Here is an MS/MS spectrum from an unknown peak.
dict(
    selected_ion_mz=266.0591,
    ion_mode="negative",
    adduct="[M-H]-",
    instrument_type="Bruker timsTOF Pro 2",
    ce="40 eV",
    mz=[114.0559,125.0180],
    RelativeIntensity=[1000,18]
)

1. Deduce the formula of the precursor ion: C13H13ClNO3-
2. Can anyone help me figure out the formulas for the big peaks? 114.0559 C5H8NO2-
3. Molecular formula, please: C13H14ClNO3
4. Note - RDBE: 7
5. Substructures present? carboxylic acid, amide, benzene ring, pyrrolidine, aryl chloride
6. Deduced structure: O=C(O)C1CCN(C(=O)Cc2cccc(Cl)c2)C1
